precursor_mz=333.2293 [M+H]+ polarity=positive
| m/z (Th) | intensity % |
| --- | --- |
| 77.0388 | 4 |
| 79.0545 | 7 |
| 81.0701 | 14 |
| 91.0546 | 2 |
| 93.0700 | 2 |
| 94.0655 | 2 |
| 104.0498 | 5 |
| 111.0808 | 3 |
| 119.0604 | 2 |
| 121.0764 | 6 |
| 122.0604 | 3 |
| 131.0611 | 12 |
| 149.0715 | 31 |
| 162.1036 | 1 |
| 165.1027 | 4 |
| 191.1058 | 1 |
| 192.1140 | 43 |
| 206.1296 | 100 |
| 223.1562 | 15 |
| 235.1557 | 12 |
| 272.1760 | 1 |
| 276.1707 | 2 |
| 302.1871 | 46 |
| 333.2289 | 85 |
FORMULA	C18H28N4O2
SMILES	CC(C)c1ncncc1C(=O)N1CCN(C)C2(CCOCC2)CC1
NAME	7-methyl-10-[4-(propan-2-yl)pyrimidine-5-carbonyl]-3-oxa-7,10-diazaspiro[5.6]dodecane
INSTRUMENT	Bruker timsTOF Pro 2
COLLISION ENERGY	stepped 20/40/60 eV
CCS	179.8
